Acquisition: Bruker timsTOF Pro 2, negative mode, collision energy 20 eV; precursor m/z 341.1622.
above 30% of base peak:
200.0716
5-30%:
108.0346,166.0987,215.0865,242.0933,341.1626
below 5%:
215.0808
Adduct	[M-H]-
Formula	C18H22N4O3
Rdbe	10
Groups	amide, lactam, benzene ring
Smiles	CC(=O)NC(C)(C)c1noc(C2CC(=O)N(c3ccc(C)cc3)C2)n1
